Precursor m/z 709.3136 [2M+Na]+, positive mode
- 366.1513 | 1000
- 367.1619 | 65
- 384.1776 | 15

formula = C15H20F3N5O
fragments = 366.1513 C15H20F3N5NaO+
instrument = Bruker timsTOF Pro 2
collision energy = 40 eV
ccs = 287.8
